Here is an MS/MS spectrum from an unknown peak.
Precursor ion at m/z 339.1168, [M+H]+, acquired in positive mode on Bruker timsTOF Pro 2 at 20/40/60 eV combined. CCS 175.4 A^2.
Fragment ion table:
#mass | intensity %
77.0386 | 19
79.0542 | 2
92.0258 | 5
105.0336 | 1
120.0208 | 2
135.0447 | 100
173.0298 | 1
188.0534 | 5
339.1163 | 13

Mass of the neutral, [M+H]+ basis: 339.1168 - 1.0073 = 338.1095 Da
79 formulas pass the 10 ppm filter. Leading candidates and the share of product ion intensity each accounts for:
C12H18N8S2 -0.2 ppm, 100%
C19H18N2O2S +1.8 ppm, 100%
C11H14N8O5 +2.4 ppm, 100%
Coverage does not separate C19H18N2O2S from C12H18N8S2; the formula is C19H18N2O2S (+1.8 ppm, RDBE 12).
What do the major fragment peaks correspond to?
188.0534 C11H10NS+, loss of C8H9NO2
135.0447 C8H7O2+, loss of C11H12N2S; methylenedioxybenzyl or methoxybenzoyl
92.0258 C6H4O+, loss of C13H15N2OS
77.0386 C6H5+, loss of C13H14N2O2S; phenyl
Annotated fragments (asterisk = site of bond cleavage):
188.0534 *CCCC(*)c1nc2ccccc2s1
135.0447 *C(=O)c1ccccc1OC
92.0258 *Oc1ccccc1*
77.0386 *c1ccccc1*
Best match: COc1ccccc1C(=O)N1CCCC1c1nc2ccccc2s1 [C19H18N2O2S]
